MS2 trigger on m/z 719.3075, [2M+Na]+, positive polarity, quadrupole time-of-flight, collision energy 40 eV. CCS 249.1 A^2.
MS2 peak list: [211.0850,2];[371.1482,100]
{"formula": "C20H20N4O2", "fragments": "371.1482 C20H20N4NaO2+", "smiles": "Cc1cccc(-c2noc(CNc3ccccc3N3CCCC3=O)n2)c1", "name": "1-[2-({[3-(3-methylphenyl)-1,2,4-oxadiazol-5-yl]methyl}amino)phenyl]pyrrolidin-2-one"}
